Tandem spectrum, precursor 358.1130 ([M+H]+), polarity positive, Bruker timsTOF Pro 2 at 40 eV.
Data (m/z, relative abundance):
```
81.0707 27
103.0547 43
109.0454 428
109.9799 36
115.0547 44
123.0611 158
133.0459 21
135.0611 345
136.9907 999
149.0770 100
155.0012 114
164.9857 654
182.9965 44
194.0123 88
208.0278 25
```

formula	C19H17ClFN3O
smiles	N#Cc1cnc(C(=O)N2CCCC(c3ccc(F)cc3)CC2)c(Cl)c1
name	5-chloro-6-[4-(4-fluorophenyl)azepane-1-carbonyl]pyridine-3-carbonitrile
